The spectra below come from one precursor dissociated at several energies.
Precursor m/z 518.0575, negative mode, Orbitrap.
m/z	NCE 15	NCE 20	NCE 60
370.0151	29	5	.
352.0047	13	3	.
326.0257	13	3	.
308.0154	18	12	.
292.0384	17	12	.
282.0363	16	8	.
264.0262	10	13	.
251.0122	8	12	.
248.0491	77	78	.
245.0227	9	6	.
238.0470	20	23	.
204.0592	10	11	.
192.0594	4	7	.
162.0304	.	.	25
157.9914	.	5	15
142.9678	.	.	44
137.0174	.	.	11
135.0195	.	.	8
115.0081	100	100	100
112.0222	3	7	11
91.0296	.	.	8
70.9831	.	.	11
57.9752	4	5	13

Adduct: [M-H]-. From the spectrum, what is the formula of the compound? C16H21N7O7S3. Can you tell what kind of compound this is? Organoheterocyclic compounds > Lactams > Beta lactams. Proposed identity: Cefminox. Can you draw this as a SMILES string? COC1(NC(=O)CSCC(N)C(=O)O)C(=O)N2C(C(=O)O)=C(CSc3nnnn3C)CSC21.
